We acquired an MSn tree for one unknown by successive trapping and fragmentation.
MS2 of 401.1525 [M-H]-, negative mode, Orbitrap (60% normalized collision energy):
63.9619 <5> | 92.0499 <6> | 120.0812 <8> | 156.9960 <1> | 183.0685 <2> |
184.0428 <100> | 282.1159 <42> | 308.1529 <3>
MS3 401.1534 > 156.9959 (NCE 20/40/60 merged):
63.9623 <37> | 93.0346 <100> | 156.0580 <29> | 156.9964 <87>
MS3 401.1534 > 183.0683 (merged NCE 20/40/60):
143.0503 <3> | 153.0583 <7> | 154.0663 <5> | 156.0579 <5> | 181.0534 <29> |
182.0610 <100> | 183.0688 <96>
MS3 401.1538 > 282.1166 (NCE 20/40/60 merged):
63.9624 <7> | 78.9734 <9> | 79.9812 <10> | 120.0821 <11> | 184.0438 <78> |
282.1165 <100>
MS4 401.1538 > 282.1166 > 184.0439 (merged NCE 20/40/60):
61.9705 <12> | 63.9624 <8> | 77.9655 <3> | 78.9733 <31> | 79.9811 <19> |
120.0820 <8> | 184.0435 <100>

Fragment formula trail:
C21H25N2O4S- -(C15H20N2O)-> C6H5O3S-
C21H25N2O4S- -(C7H5NO)-> C14H20NO3S- -(C6H10O)-> C8H10NO2S-
Question: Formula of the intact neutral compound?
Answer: C21H26N2O4S
Question: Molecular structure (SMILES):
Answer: Cc1ccc(C)c(S(=O)(=O)NC2CCCC(OC(=O)Nc3ccccc3)C2)c1
